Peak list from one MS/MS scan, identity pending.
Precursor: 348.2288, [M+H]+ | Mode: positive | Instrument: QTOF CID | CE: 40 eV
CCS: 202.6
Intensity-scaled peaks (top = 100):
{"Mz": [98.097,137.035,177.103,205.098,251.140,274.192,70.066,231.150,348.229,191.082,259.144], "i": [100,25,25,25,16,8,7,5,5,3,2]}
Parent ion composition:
C19H30N3O3+
Mass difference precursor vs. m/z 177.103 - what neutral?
C9H17NO2
Composition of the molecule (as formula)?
C19H29N3O3
IHD?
7
Substructure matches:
amide, tertiary amine, pyridine, piperidine
Annotated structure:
CCOC1(C(=O)Nc2ccc(OC3CCN(C)CC3)nc2)CCCC1
